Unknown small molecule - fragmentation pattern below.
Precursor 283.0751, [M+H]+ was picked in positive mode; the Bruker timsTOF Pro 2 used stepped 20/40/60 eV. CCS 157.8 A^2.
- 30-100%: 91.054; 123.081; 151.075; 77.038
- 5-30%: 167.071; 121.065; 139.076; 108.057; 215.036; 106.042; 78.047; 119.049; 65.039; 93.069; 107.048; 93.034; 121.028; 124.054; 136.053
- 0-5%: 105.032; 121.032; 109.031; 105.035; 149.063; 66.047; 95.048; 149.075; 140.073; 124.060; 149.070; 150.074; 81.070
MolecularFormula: C12H14N2O4S. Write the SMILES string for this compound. COc1cc(S(=O)(=O)n2cccn2)c(OC)cc1C. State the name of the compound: 1-(2,5-dimethoxy-4-methylbenzenesulfonyl)-1H-pyrazole.
